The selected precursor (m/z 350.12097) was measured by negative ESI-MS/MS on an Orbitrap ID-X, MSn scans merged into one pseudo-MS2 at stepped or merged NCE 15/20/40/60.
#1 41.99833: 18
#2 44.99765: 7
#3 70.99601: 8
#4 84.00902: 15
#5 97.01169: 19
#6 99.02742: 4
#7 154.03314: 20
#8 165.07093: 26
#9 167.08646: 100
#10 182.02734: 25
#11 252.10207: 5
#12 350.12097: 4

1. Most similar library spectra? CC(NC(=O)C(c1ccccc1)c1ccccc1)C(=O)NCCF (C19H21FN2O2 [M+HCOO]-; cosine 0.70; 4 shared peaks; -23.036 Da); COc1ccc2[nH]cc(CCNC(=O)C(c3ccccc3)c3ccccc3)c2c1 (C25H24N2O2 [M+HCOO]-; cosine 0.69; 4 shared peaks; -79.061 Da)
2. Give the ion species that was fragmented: [M-H]-
3. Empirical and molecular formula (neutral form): C21H21NO2S
4. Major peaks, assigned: 252.10207 C16H14NO2-, 182.02734 C8H8NO2S-, 167.08646 C13H11-, 165.07093 C13H9-, 154.03314 C7H8NOS-, 97.01169 C5H5S-, 84.00902 C3H2NO2-, 41.99833 CNO-
5. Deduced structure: Cc1ccsc1C(O)CNC(=O)C(c1ccccc1)c1ccccc1
